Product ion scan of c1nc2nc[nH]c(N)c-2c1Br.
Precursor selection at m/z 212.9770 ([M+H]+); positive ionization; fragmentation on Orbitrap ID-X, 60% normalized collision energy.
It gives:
strong (>30%): 107.0477 117.0320 [C6H3N3+] 134.0586 [C6H6N4+]
medium (5-30%): 195.9504 [C6H3BrN3+] 212.9771 [C6H6BrN4+]
weak (<5%): 80.0368
